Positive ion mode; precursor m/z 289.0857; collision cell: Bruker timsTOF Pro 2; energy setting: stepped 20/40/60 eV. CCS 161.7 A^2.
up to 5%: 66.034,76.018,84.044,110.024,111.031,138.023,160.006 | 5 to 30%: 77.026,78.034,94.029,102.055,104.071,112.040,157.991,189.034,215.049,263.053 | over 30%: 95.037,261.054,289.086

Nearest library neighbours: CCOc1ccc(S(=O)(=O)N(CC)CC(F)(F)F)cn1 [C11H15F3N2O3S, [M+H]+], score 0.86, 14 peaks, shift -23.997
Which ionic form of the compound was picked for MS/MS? [M+H]+
Formula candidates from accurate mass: C9H10F2N6O3 (+0.6 ppm), C11H16N2O5S (+1.5 ppm), C14H15F3OS (-4.0 ppm), C13H17ClO5 (+6.8 ppm), C15H8N6O (+8.6 ppm); 54 CHNOPSFCl formulas within 10 ppm
What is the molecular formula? C11H16N2O5S
Main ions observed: 261.054 C9H13N2O5S+, 215.049 C8H11N2O3S+, 189.034 C6H9N2O3S+, 157.991 C5H4NO3S+, 95.037 C5H5NO+, 94.029 C5H4NO+, 78.034 C5H4N+, 77.026 C5H3N+
In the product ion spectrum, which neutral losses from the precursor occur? C2H4 (ethylene) to 261.054
Note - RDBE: 5
Any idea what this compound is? 2-(N-methyl-6-ethoxypyridine-3-sulfonamido)propanoic acid
What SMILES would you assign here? CCOc1ccc(S(=O)(=O)N(C)C(C)C(=O)O)cn1
